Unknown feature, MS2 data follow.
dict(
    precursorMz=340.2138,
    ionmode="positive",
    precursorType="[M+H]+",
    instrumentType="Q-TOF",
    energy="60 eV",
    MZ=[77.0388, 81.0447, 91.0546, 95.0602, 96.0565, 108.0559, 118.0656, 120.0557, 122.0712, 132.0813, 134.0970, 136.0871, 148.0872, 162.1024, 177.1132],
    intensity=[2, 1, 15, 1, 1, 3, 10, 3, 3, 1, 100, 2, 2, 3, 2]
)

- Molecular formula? C19H25N5O
- Proposed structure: CN(C)C(C(=O)N1CCCN(c2cccnn2)CC1)c1ccccc1
